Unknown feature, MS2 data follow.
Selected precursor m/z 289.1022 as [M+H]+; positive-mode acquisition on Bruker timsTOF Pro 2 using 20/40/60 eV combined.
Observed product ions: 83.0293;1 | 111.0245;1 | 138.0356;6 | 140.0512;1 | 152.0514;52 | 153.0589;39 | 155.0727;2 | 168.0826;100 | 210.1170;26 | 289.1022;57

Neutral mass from [M+H]+: 289.1022 - 1.0073 = 288.0949 Da.
Of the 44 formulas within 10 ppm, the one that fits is C12H17FN2O3S (+1.8 ppm, RDBE 5).
Product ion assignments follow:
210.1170 C11H15FN2O+, loss of CH3O2S
168.0826 C9H11FNO+, loss of C3H7NO2S
152.0514 C8H7FNO+, loss of C4H11NO2S
138.0356 C7H5FNO+, loss of C5H13NO2S
The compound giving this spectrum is 1-(4-fluoro-2-methoxyphenyl)-4-methanesulfonylpiperazine, C12H17FN2O3S, SMILES COc1cc(F)ccc1N1CCN(S(C)(=O)=O)CC1.
